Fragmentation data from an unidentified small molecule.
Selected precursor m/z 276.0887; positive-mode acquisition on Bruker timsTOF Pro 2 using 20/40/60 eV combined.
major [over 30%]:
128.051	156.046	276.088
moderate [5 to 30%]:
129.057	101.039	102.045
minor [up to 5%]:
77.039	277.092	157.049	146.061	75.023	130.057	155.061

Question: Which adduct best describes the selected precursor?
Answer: [M+H]+
Question: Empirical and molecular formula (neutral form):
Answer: C15H9N5O
Question: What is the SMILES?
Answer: c1ccc2c(-c3nc(-c4cnccn4)no3)cncc2c1
